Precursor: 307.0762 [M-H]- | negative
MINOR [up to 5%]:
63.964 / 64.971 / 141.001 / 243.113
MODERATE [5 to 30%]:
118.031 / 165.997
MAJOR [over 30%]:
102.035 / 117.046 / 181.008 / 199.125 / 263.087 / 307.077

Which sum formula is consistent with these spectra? C14H16N2O4S
Assign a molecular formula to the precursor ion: C14H15N2O4S-
Q: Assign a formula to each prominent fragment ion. 263.087 C13H15N2O2S-, 181.008 C7H5N2O2S-, 102.035 C7H4N-
2D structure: N#Cc1ccccc1S(=O)(=O)N1CCCC1CCC(=O)O
MS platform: Bruker timsTOF Pro 2
Which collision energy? 20/40/60 eV combined
Collision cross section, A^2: 167.8
